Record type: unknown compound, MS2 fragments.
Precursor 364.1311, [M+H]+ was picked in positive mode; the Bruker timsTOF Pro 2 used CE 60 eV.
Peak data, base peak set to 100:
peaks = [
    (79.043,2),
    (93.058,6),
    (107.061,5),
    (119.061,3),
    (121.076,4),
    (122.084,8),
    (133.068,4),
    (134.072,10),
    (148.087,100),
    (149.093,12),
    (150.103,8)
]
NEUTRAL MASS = 363.1228
PRECURSOR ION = C15H21F3N3O2S+
FRAGMENTS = 148.087 C8H10N3+, 134.072 C7H8N3+, 122.084 C7H10N2+
FORMULA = C15H20F3N3O2S
RDBE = 6
GROUPS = aniline nitrogen, sulfonamide, pyridine, trifluoromethyl
SMILES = CN1CCN(S(=O)(=O)C2CCC(C(F)(F)F)CC2)c2cnccc21
NAME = 1-methyl-4-{[4-(trifluoromethyl)cyclohexyl]sulfonyl}-1H,2H,3H,4H-pyrido[3,4-b]pyrazine
